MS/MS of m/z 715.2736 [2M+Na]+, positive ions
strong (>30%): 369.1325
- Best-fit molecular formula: C20H18N4O2
- Peak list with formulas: 369.1325 C20H18N4NaO2+
- IHD? 14
- Instrument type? Bruker timsTOF Pro 2
- Energy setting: 20 eV
- CCS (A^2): 254.6
